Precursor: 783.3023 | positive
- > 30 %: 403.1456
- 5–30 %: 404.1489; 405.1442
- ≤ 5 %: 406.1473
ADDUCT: [2M+Na]+
FORMULA: C22H24N2O2S
INSTRUMENT: Bruker timsTOF Pro 2
COLLISION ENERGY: 40 eV
CCS: 272.9
